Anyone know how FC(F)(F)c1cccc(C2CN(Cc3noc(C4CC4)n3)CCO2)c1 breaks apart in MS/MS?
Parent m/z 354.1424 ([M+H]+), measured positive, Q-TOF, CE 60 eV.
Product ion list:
m/z 109.0454 <0.11>; 128.0597 <0.13>; 130.0662 <0.22>; 133.0459 <0.78>; 147.0614 <0.10>; 151.0362 <0.13>; 153.0519 <0.31>; 159.0426 <1.00> <C8H6F3+>; 165.0520 <0.12>; 166.0475 <0.41>; 172.0471 <0.13>; 177.0520 <0.20> <C8H8F3O+>; 185.0497 <0.16>; 198.0535 <0.25> <C10H7F3N+>; 212.0691 <0.10> <C11H9F3N+>; 214.0849 <0.32> <C11H11F3N+>.
CCS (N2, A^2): 186.3
